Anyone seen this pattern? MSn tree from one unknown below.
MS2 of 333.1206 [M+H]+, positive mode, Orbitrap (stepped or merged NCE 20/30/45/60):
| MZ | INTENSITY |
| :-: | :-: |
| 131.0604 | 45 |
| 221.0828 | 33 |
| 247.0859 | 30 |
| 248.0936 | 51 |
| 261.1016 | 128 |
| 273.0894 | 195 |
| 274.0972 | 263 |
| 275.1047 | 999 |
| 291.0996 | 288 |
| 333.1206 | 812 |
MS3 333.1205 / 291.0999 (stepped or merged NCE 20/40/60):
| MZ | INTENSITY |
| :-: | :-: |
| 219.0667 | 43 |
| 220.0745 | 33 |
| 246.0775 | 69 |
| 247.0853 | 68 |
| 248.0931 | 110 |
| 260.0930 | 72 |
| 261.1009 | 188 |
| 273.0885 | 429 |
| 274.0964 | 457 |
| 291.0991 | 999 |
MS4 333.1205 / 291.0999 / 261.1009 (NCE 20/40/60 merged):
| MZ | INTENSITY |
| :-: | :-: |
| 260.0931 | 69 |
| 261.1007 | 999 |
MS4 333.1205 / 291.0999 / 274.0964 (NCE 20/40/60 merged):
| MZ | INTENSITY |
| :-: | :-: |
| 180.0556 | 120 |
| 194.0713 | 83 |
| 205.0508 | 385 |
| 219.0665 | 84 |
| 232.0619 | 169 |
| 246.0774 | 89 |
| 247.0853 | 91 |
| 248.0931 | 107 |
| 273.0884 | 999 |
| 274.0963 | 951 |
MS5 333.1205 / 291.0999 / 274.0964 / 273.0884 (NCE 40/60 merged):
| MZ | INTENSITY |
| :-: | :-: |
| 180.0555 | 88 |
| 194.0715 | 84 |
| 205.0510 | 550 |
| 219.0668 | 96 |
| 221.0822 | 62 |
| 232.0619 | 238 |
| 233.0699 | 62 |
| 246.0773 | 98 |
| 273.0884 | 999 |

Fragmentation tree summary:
C16H13N8O+, minus CH2N2 gives C15H11N6O+, minus NO gives C15H11N5+
C16H13N8O+, minus CH2N2 gives C15H11N6O+, minus HO gives C15H10N6+, minus H gives C15H9N6+
What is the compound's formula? C16H12N8O. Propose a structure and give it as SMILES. c1cc(-n2c(-c3nonc3N)nc3cnccc32)cc2[nH]c(C)nc12.
